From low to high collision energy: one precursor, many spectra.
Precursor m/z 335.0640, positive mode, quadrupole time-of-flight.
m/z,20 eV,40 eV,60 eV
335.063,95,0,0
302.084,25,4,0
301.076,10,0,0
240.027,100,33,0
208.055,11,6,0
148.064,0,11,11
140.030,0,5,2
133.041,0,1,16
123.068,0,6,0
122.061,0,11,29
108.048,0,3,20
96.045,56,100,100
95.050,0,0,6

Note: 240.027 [C9H10N3OS2+] is the top peak at low CE, replaced by 96.045 [C5H6NO+] once the energy is high.
Which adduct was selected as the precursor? [M+H]+
Main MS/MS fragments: 240.027 C9H10N3OS2+, 208.055 C9H10N3OS+, 122.061 C7H8NO+, 96.045 C5H6NO+
Suggest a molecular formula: C14H14N4O2S2
What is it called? N-(4-methoxyphenyl)-5-{[(5-methyl-1,3-oxazol-2-yl)methyl]sulfanyl}-1,3,4-thiadiazol-2-amine
Identify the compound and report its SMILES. COc1ccc(Nc2nnc(SCc3ncc(C)o3)s2)cc1
